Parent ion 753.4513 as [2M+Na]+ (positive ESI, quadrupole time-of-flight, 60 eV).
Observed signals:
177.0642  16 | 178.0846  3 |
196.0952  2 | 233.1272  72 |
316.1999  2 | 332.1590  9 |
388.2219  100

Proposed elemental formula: C19H31N3O4
SMILES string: CC(C)c1cc(C(=O)N(CCC(=O)O)C2CCOCC2)nn1C(C)(C)C
